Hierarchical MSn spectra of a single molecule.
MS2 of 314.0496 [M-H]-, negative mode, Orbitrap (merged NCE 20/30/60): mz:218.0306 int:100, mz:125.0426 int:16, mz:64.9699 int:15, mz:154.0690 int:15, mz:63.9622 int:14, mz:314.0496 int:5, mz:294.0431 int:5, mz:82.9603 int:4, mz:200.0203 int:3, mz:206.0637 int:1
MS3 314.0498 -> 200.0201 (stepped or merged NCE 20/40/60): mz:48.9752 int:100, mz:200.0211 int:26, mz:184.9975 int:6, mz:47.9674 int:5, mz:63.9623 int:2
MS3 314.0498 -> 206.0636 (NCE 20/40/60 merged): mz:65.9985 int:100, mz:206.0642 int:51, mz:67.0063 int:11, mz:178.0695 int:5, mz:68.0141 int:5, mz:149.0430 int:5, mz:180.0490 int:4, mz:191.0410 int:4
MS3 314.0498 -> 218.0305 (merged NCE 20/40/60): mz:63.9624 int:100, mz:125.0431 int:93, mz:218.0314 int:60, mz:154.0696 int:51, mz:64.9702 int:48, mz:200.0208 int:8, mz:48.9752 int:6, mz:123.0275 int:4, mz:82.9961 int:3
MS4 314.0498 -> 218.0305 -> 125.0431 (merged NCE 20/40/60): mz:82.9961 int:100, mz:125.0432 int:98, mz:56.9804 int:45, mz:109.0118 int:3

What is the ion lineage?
C11H15F3NO2S2- -(C3H5F3O)-> C8H10NOS2-
C11H15F3NO2S2- -(C3H3F3)-> C8H12NO2S2- -(CH3NO2S)-> C7H9S-
1. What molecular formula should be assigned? C11H16F3NO2S2
2. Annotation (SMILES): CC(C)(CNS(=O)(=O)CCC(F)(F)F)c1ccsc1
